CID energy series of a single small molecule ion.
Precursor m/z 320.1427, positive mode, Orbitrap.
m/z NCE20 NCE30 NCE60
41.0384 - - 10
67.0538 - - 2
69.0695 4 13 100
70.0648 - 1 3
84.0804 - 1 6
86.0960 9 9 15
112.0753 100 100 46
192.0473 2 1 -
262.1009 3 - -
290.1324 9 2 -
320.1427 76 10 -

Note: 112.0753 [C6H10NO+] is the top peak at low CE, replaced by 69.0695 [C5H9+] once the energy is high.
Precursor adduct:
[M+H]+
Fragment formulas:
112.0753 C6H10NO+, 86.0960 C5H12N+, 69.0695 C5H9+, 41.0384 C3H5+
Which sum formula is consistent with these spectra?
C16H21N3O2S
Write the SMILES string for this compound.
CC1(C)Cc2c(sc(NC(=O)N3CCCCC3)c2C#N)CO1
